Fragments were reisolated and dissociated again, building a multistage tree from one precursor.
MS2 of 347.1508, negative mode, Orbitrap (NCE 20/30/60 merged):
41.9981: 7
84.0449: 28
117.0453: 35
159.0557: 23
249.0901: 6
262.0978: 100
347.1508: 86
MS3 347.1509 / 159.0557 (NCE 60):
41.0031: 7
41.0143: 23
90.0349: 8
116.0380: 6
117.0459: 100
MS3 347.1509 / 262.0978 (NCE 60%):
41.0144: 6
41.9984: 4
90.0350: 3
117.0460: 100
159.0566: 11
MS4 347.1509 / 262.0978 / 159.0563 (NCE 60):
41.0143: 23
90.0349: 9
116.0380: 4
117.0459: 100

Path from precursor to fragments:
C20H19N4O2-, minus C11H12N2O gives C9H7N2O-
C20H19N4O2-, minus C4H7NO gives C16H12N3O-, minus C7H5N gives C9H7N2O-
- Which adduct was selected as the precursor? [M-H]-
- Neutral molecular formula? C20H20N4O2
- Assigned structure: O=C(NC(CN1CCCC1=O)c1ccccc1)c1cccc2cn[nH]c12
